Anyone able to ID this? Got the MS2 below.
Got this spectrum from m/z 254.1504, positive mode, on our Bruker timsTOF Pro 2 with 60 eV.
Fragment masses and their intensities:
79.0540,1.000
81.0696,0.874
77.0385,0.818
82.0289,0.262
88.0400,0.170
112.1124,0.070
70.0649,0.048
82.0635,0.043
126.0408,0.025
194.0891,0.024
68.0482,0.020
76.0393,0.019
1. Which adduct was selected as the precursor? [M+H]+
2. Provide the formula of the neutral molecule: C12H19N3O3
3. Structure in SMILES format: CN(CC1CCCC1O)C(=O)NCc1ccon1
